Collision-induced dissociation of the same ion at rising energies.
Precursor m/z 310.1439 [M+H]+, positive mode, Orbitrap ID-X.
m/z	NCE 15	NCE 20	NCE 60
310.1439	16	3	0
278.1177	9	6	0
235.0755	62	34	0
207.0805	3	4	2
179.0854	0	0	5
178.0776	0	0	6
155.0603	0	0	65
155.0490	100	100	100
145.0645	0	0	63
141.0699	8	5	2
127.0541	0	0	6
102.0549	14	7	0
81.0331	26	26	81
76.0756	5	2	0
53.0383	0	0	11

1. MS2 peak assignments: 235.0755 C16H11O2+; 155.0490 C11H7O+; 102.0549 C4H8NO2+; 81.0331 C5H5O+; 53.0383 C4H5+
2. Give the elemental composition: C19H19NO3
3. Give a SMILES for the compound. COCCN(Cc1ccoc1)C(=O)c1cccc2ccccc12
